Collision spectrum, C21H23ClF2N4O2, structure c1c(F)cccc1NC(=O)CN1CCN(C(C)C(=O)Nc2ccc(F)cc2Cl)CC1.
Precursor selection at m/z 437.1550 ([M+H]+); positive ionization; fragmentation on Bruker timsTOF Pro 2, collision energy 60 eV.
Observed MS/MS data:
97.076:100[C5H9N2+] 112.100:100[C6H12N2+] 125.108:76[C7H13N2+] 98.084:63[C5H10N2+] 82.065:33[C5H8N+] 83.061:18[C4H7N2+] 111.092:17[C6H11N2+] 70.065:12[C4H8N+] 84.081:8[C5H10N+] 124.056:8 96.081:6[C6H10N+] 264.150:6 235.112:5 138.071:5[C8H9FN+] 110.083:4[C6H10N2+] 150.035:4[C8H5FNO+]
CCS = 207.5
